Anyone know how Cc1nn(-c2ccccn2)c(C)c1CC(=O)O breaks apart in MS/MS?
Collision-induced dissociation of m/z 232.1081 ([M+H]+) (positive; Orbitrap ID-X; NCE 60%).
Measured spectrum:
above 30% of base peak: 78.0337 [C5H4N+],96.0443,145.0760,186.1027 [C11H12N3+]
5-30%: 51.0229,82.0650,109.0761 [C6H9N2+],117.0572,118.0650,119.0603 [C7H7N2+],131.0604,143.0730,144.0808,146.0837,159.0917,168.0683 [C11H8N2+],169.0762 [C11H9N2+],170.0714 [C10H8N3+],171.0792 [C10H9N3+],172.0869 [C10H10N3+]
